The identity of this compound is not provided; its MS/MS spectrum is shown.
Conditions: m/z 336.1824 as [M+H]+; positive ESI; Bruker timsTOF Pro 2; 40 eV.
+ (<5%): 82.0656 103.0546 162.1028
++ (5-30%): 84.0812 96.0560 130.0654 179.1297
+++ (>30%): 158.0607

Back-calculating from [M+H]+, 336.1824 - 1.0073 yields a neutral mass of 335.1751 Da.
The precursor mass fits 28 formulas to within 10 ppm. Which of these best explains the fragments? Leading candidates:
C19H21N5O +1.5 ppm, 100%
C16H22FN5O2 -1.9 ppm, 100%
C17H26N3O2P -3.4 ppm, 100%
C18H25NO5 +5.5 ppm, 100%
Coverage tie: C19H21N5O and C18H25NO5. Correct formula C19H21N5O, mass error +1.5 ppm, RDBE 12.
Assigned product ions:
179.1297 C9H15N4+, loss of C10H7NO
158.0607 C10H8NO+, loss of C9H14N4
130.0654 C9H8N+, loss of C10H14N4O; indolylmethyl (quinolinium)
96.0560 C4H6N3+, loss of C15H16N2O
84.0812 C5H10N+, loss of C14H12N4O; tetrahydropyridinium (piperidine type)
Fragment-to-structure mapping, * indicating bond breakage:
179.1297 *N1CCC(Nc2cccnn2)CC1
158.0607 *C(=O)c1c(C)[nH]c2ccccc12
130.0654 *c1c(C)[nH]c2ccccc12
96.0560 *Nc1cccnn1
Everything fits N-[1-(2-methyl-1H-indole-3-carbonyl)piperidin-4-yl]pyridazin-3-amine, C19H21N5O, SMILES Cc1[nH]c2ccccc2c1C(=O)N1CCC(Nc2cccnn2)CC1.
